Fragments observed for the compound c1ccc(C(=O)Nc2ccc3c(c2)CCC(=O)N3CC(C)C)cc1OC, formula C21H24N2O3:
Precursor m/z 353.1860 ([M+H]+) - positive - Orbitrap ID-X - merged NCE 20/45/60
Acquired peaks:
mass/charge	RelativeIntensity	annotation
57.070	38	C4H9+
94.041	23	C6H6O+
95.049	35	C6H7O+
109.065	52	C7H9O+
121.028	67	C7H5O2+
125.059	152
135.044	697	C8H7O2+
161.071	98	C9H9N2O+
189.066	20	C10H9N2O2+
217.134	43	C13H17N2O+
297.124	358	C17H17N2O3+
353.186	1000	C21H25N2O3+
